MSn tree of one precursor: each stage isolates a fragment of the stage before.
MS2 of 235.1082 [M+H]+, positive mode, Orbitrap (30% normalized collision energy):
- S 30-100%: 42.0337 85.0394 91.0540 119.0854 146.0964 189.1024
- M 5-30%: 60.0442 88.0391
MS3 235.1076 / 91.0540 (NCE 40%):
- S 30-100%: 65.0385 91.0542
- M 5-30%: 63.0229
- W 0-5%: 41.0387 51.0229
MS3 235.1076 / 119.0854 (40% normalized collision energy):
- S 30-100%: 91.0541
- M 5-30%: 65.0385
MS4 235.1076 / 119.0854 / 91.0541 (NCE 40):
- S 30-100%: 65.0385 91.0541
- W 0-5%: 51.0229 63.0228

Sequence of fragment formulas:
C12H15N2O3+, minus C5H8N2O3 gives C7H7+
C12H15N2O3+, minus C3H4N2O3 gives C9H11+, minus C2H4 gives C7H7+
Formula: C12H14N2O3
Smiles: O=C(O)CN1CCC(c2ccccc2)NC1=O
